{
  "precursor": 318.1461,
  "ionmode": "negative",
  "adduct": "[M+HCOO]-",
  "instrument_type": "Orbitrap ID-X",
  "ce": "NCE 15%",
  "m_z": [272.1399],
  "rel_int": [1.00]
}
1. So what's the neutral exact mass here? 273.1477
2. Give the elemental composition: C15H19N3O2
3. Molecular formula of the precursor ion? C16H20N3O4-
4. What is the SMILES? O=C(NCC(O)C1CCCC1)c1cc2cccnc2[nH]1
